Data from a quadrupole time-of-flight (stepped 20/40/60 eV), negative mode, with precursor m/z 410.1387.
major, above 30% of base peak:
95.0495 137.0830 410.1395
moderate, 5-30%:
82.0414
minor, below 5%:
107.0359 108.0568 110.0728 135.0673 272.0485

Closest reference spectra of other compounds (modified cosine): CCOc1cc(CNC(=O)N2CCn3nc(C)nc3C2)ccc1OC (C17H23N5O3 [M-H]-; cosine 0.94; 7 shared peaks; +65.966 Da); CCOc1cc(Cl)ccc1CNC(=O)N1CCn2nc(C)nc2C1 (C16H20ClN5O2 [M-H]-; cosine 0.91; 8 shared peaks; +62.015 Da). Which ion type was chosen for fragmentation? [M-H]-. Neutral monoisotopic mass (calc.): 411.1462. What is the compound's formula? C21H22ClN5O2. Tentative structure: COc1ccccc1C(NC(=O)N1CCn2nc(C)nc2C1)c1ccccc1Cl.
